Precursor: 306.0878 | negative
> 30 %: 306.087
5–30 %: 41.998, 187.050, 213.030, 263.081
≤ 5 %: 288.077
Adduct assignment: [M-H]-. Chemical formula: C17H13N3O3. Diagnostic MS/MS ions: 41.998 = cyanate. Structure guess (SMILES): Nc1nc2cc3c(cc2cc1C(=O)Nc1ccccc1)OCO3. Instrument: Orbitrap ID-X. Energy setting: NCE 20%.
